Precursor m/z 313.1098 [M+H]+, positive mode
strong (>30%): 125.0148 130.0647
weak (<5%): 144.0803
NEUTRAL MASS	312.1029
CANDIDATE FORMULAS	C9H18F5N2O2P (-0.3 ppm), C16H13FN4O2 (+0.9 ppm), C18H17ClN2O (-1.3 ppm); 23 CHNOPSFCl formulas within 5 ppm
FORMULA	C18H17ClN2O
SMILES	O=C(CCc1ccc2cc[nH]c2c1)NCc1cccc(Cl)c1
NAME	N-[(3-CHLOROPHENYL)METHYL]-3-(1H-INDOL-6-YL)PROPANAMIDE
INSTRUMENT	Orbitrap ID-X
COLLISION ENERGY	60% (normalized)
